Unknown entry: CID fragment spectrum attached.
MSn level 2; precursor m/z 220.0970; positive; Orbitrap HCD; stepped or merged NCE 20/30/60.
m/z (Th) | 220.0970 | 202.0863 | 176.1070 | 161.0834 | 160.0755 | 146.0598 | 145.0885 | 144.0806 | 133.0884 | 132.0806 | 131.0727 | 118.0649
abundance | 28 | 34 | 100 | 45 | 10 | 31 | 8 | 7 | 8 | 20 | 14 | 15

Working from [M+H]+: M = 220.0970 - 1.0073 = 219.0897 Da.
Formula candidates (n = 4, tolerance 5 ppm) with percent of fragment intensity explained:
C12H13NO3 +0.8 ppm, 100%
C10H15F2NS +1.8 ppm, 3%
C9H14FNO4 -4.4 ppm, 0%
m/z 176.1070 -> C11H14NO+ (from C12H13NO3); no match within C10H15F2NS.
On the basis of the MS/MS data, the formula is C12H13NO3 (+0.8 ppm; 7 rings and double bonds).
Assign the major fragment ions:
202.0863 C12H12NO2+, loss of water (H2O)
176.1070 C11H14NO+, loss of carbon dioxide (CO2)
161.0834 C10H11NO+, loss of C2H3O2
160.0755 C10H10NO+, loss of C2H4O2
146.0598 C9H8NO+, loss of C3H6O2
132.0806 C9H10N+, loss of C3H4O3
131.0727 C9H9N+, loss of C3H5O3
Likely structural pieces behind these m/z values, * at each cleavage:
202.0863 *C(=O)c1c(C)n(C)c2ccc(OC)cc12
176.1070 *c1c(C)n(C)c2ccc(OC)cc12
Final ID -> COc1ccc2c(c1)c(C(=O)O)c(C)n2C | C12H13NO3
